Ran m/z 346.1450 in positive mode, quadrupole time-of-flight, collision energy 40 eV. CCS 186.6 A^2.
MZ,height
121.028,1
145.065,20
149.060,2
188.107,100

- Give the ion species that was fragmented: [M+Na]+
- How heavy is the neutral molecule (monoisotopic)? 323.1555
- Report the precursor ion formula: C17H25NNaO3S+
- Major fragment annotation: 188.107 C12H14NO+; 145.065 C10H9O+
- How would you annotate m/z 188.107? C12H14NO+
- Assign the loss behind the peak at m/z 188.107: C5H11NaO2S
- Give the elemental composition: C17H25NO3S
- Sum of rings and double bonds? 6
- Which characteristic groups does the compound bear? amide, sulfone, benzene ring
- Which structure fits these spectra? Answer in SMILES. CC(C)(C)N(CCS(C)(=O)=O)C(=O)c1ccc2c(c1)CCC2
